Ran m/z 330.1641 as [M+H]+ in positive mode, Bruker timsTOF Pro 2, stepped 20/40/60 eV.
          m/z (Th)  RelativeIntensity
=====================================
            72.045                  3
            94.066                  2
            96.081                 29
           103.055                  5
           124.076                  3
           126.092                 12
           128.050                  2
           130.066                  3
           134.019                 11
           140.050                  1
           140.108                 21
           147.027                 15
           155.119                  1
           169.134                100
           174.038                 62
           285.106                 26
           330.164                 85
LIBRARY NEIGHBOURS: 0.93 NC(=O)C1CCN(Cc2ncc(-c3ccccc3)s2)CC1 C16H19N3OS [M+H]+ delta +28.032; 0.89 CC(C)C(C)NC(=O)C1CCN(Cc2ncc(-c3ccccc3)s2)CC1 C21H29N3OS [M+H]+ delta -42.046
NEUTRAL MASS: 329.1562
CANDIDATE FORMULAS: C14H26ClF2NO3 (-0.3 ppm), C18H23N3OS (+1.9 ppm), C8H21F2N9OS (+3.2 ppm), C23H20FN (-3.5 ppm), C19H24NO2P (+7.2 ppm); 40 CHNOPSFCl formulas within 10 ppm
FORMULA: C18H23N3OS
PRECURSOR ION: C18H24N3OS+
FRAGMENTS: 285.106 C16H17N2OS+, 174.038 C10H8NS+, 169.134 C9H17N2O+, 140.108 C8H14NO+, 126.092 C7H12NO+, 124.076 C7H10NO+, 96.081 C6H10N+
NAME: N,N-dimethyl-1-[(5-phenyl-1,3-thiazol-2-yl)methyl]piperidine-4-carboxamide
SMILES: CN(C)C(=O)C1CCN(Cc2ncc(-c3ccccc3)s2)CC1
